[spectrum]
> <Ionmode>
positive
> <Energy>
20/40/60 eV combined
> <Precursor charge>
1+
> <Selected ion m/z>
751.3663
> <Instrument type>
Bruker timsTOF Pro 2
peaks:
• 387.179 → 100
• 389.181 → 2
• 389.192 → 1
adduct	[2M+Na]+
formula	C21H24N4O2
